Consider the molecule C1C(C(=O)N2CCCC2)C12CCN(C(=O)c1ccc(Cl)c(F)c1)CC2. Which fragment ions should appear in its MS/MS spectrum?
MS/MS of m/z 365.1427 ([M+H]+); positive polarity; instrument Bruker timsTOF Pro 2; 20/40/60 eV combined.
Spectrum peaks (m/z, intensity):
strong, > 30 % at m/z 156.9867 [C7H3ClFO+] 365.1433 [C19H23ClFN2O2+].
medium, 5–30 % at m/z 128.9908 [C6H3ClF+] 294.0697 [C15H14ClFNO2+] 72.0815 [C4H10N+].
weak, ≤ 5 % at m/z 121.0656 93.0706 108.9844 [C6H2Cl+].
